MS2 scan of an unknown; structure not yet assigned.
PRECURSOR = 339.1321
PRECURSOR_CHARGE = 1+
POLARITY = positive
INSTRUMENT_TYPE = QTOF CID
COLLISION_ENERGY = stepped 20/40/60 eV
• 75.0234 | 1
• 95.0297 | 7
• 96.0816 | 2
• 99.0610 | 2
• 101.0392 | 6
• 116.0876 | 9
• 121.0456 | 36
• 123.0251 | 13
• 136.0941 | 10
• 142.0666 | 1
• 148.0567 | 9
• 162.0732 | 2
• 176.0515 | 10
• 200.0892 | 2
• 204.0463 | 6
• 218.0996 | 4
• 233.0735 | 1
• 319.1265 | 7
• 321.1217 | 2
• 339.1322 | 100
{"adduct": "[M+H]+", "neutral_mass": "338.1242", "fragments": "319.1265 C17H17F2N2O2+, 204.0463 C11H7FNO2+, 148.0567 C6H8F2NO+, 136.0941 C6H12F2N+, 116.0876 C6H11FN+, 95.0297 C6H4F+", "neutral_losses": "FH (hydrogen fluoride) to 319.1265", "formula": "C17H17F3N2O2", "rdbe": "9", "groups": "amide; benzene ring; piperidine; aryl fluoride", "smiles": "CC1CN(C(=O)Cc2coc(-c3ccc(F)cc3)n2)CCC1(F)F", "name": "1-(4,4-difluoro-3-methylpiperidin-1-yl)-2-[2-(4-fluorophenyl)-1,3-oxazol-4-yl]ethan-1-one"}
